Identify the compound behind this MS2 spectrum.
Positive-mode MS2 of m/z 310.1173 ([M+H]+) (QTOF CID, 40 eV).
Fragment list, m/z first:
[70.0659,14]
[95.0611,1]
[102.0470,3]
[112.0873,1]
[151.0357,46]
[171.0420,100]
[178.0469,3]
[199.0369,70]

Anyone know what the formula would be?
C15H14F3N3O
What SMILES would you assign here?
C(=Cc1ccc(C(F)(F)F)cc1)c1nc(C2(N)CCC2)no1
Identity:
1-(5-{2-[4-(trifluoromethyl)phenyl]ethenyl}-1,2,4-oxadiazol-3-yl)cyclobutan-1-amine
